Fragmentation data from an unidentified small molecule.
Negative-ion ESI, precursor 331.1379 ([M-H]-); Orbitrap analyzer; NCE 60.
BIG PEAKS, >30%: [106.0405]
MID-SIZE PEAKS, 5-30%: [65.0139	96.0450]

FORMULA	C17H18F2N4O
SMILES	O=C(C1NCc2[nH]ncc21)N1CCC(c2cccc(F)c2F)CC1
